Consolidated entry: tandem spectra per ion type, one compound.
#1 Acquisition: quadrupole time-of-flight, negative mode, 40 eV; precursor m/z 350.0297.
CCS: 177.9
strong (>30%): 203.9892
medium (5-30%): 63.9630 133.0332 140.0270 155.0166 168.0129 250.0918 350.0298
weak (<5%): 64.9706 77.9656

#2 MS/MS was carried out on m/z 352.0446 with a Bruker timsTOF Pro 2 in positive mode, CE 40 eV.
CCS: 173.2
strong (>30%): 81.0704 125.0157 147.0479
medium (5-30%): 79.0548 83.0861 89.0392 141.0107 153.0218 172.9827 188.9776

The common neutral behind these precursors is 351.0370 from 350.0297 as [M-H]-, 351.0373 from 352.0446 as [M+H]+.
Formula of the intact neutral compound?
C13H18ClNO4S2
Note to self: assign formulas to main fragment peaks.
from the [M-H]- precursor, 250.0918 C13H16NO2S-; 203.9892 C7H7ClNO2S-; 168.0129 C7H6NO2S-; 133.0332 C5H9O2S-; 63.9630 O2S-
Which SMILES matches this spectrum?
Cc1ccc(S(=O)(=O)NCC2CCCS(=O)(=O)C2)c(Cl)c1
